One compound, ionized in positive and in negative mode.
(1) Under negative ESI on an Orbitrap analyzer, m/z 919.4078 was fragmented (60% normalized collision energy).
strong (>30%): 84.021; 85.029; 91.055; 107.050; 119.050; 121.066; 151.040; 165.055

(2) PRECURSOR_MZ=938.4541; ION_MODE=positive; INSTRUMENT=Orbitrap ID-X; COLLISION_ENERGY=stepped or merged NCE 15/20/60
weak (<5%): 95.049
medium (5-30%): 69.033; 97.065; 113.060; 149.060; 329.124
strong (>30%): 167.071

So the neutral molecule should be 920.4151 from 919.4078 as [M-H]-; 920.4203 from 938.4541 as [M+NH4]+.
Q: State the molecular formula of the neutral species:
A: C50H64O16
Q: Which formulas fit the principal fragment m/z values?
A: from the [M-H]- precursor, 165.055 C9H9O3-, 121.066 C8H9O-, 119.050 C8H7O-, 91.055 C7H7-
Q: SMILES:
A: C12=C(O)C3(CC(C)C(C(=O)O)=CC3C=CCCCCC3C=CC4C(OC5CC(O)C(OC6CC(OC(=O)c7c(C)cccc7OC)C(O)C(C)O6)C(C)O5)CCCC4C3(C)C(=O)O1)OC2=O
Q: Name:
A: Deschlorothricin
